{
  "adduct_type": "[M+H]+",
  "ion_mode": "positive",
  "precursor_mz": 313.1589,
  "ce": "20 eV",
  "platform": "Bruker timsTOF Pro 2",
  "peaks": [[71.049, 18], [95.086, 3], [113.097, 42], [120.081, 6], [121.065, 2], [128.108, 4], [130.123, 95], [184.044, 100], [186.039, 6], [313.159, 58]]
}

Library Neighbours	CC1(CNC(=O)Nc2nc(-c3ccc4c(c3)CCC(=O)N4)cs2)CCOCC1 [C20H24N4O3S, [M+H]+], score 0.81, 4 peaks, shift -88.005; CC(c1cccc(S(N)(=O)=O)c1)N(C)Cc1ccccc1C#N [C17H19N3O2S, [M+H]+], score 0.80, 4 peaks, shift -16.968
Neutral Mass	312.1508
Formula	C15H24N2O3S
Fragments	184.044 C8H10NO2S+; 130.123 C7H16NO+; 113.097 C7H13O+
Smiles	CCC(NC(C)c1ccc(S(N)(=O)=O)cc1)C1CCCO1
